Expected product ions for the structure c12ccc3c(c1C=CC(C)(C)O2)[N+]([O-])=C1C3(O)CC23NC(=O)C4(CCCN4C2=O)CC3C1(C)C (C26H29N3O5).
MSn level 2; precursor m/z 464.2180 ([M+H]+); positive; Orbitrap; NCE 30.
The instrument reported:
> 30 %: m/z 176.1069 [C11H14NO+]	217.1334 [C13H17N2O+]	408.2284 [C24H30N3O3+]	419.1967 [C25H27N2O4+]
5–30 %: m/z 230.0801 [C13H12NO3+]	373.1907 [C24H25N2O2+]	378.1449 [C21H20N3O4+]	387.1699 [C24H23N2O3+]	395.1485 [C21H21N3O5+]	401.1862 [C25H25N2O3+]	402.1936 [C25H26N2O3+]	418.2121 [C25H28N3O3+]	436.2229 [C25H30N3O4+]	446.2078 [C26H28N3O4+]	447.2157 [C26H29N3O4+]	464.2176 [C26H30N3O5+]
